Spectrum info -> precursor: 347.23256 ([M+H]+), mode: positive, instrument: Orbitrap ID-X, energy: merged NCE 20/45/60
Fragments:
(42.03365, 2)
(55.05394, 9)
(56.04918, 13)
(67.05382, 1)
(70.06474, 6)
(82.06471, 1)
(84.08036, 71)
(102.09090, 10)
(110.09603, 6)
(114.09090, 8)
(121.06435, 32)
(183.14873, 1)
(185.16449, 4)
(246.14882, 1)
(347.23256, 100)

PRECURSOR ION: C20H31N2O3+
DIAGNOSTIC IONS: 121.06435 = methoxybenzyl, 84.08036 = tetrahydropyridinium (piperidine type), 70.06474 = pyrrolinium (proline/pyrrolidine immonium)
FORMULA: C20H30N2O3
NAME: 3-(4-methoxyphenyl)-1-[4-(3-methoxypyrrolidin-1-yl)piperidin-1-yl]propan-1-one
SMILES: COc1ccc(CCC(=O)N2CCC(N3CCC(OC)C3)CC2)cc1
